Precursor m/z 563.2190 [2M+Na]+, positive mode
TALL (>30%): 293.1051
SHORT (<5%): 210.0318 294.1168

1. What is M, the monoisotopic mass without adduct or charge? 270.1150
2. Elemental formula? C11H18N4O2S
3. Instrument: Bruker timsTOF Pro 2
4. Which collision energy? stepped 20/40/60 eV
5. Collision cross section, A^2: 234.6
